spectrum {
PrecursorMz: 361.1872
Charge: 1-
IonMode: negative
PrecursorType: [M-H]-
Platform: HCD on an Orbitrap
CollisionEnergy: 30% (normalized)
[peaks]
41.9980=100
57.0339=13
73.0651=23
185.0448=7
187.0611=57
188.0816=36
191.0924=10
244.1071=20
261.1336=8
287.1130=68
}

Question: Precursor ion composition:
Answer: C18H25N4O4-
Question: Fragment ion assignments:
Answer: 287.1130 C14H15N4O3-, 187.0611 C9H7N4O-, 41.9980 CNO-
Question: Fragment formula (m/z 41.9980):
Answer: CNO-
Question: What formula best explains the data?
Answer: C18H26N4O4
Question: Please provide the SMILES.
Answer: CC(C)C(=O)Nc1ncccc1C(=O)NC1CN(C(=O)OC(C)(C)C)C1
Question: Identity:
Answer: tert-butyl 3-[2-(2-methylpropanamido)pyridine-3-amido]azetidine-1-carboxylate
